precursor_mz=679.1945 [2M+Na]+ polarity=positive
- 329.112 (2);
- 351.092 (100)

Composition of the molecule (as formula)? C13H20N4O2S2. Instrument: Bruker timsTOF Pro 2. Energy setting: 40 eV. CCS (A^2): 265.2.
